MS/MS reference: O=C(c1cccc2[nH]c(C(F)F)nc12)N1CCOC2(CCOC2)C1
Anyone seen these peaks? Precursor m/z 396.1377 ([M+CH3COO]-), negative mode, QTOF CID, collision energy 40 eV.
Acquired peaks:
m/z:
112.041 84.045 298.134
Intensity:
100 9 3
assignment:
[C5H6NO2-] [C4H6NO-] -
CCS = 190.9
